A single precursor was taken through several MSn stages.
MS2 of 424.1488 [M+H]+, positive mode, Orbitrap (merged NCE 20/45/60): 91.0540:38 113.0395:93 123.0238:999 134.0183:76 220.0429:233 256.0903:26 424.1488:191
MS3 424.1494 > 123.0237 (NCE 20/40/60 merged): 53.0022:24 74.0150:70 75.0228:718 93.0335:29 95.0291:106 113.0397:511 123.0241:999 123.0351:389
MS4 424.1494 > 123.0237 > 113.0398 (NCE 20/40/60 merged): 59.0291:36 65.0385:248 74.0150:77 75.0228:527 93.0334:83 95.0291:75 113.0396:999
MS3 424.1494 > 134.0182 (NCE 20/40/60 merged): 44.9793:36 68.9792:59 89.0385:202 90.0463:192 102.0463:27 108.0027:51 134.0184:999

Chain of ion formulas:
C23H23FN3O2S+ -(C16H19N3OS)-> C7H4FO+
From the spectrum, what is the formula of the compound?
C23H22FN3O2S
Report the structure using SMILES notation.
O=C(c1ccc(F)cc1)N1CCCN(C(=O)c2csc(Cc3ccccc3)n2)CC1
